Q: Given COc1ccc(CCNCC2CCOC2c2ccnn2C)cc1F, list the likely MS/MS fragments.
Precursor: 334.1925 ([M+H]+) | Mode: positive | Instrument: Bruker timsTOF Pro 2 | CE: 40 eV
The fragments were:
103.055:46 122.085:66 123.092:124 135.093:68 138.048:106 153.072:999 153.103:628 182.098:67
Collision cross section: 176.2
